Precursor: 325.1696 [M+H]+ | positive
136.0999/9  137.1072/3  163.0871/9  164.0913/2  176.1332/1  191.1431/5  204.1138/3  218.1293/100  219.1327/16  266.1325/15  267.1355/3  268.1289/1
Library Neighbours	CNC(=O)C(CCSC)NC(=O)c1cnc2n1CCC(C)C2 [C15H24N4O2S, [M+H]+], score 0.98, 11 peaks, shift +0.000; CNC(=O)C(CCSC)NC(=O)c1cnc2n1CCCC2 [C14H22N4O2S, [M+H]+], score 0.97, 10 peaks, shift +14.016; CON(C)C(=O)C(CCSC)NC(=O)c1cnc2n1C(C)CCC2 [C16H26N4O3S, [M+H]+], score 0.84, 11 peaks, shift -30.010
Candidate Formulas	C15H30ClO3P (+0.7 ppm), C15H24N4O2S (+1.0 ppm), C22H25Cl (-6.6 ppm), C11H24N4O7 (-6.7 ppm), C12H28N4O2S2 (-9.4 ppm); 31 CHNOPSFCl formulas within 10 ppm
Formula	C15H24N4O2S
Fragments	266.1325 C13H20N3OS+, 218.1293 C12H16N3O+, 163.0871 C9H11N2O+
Groups	amide; thioether; imidazole
Smiles	C(CCSC)(NC(=O)c1cnc2n1CCCC2C)C(=O)NC
Instrument	Bruker timsTOF Pro 2
Collision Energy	40 eV
Ccs	182.4
